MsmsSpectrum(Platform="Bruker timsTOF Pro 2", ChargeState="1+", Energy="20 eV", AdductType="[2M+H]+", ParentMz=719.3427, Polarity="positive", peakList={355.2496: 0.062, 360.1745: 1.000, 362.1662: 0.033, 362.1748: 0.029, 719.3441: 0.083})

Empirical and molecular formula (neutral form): C19H25N3O2S.
